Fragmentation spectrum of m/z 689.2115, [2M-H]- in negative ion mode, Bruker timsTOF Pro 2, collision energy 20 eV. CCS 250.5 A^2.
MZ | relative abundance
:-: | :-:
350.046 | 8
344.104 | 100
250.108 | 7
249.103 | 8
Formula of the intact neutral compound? C15H15F4N3O2.
